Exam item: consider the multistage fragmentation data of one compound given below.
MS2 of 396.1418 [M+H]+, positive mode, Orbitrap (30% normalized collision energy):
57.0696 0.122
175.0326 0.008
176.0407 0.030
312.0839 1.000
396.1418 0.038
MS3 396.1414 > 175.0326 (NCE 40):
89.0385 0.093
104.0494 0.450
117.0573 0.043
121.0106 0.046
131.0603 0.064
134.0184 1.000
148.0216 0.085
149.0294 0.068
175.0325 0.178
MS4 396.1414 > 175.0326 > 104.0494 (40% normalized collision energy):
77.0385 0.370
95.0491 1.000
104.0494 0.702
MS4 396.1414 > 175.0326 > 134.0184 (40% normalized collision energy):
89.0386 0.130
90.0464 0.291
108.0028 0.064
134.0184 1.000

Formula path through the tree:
C18H26N3O3S2+ -(C9H19NO3S)-> C9H7N2S+ -(CHN2)-> C8H6S+
Question: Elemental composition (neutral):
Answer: C18H25N3O3S2
Question: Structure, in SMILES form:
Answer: CCC(C)C(=O)Nc1nc(-c2ccc(S(=O)(=O)N(CC)CC)cc2)cs1
Question: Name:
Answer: FASN-IN-1
